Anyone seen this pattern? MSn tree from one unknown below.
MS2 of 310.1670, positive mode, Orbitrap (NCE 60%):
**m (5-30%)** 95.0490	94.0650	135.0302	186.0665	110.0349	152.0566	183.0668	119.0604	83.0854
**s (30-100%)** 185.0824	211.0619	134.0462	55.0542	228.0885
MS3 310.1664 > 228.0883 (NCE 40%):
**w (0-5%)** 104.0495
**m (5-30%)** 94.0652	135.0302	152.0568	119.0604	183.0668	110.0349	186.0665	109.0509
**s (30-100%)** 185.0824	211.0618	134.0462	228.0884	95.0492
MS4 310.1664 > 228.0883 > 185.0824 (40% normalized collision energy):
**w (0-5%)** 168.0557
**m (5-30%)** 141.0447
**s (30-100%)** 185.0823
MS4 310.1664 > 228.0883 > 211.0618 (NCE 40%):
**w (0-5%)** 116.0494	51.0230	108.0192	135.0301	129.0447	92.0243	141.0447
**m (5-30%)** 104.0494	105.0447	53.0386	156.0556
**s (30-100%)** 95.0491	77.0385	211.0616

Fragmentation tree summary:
C17H20N5O+ -(C6H10)-> C11H10N5O+ -(CHNO)-> C10H9N4+
C17H20N5O+ -(C6H10)-> C11H10N5O+ -(H3N)-> C11H7N4O+
Adduct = [M+H]+
Formula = C17H19N5O
Smiles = c1ccc(Oc2nc(NC3CCCCC3)c3[nH]cnc3n2)cc1
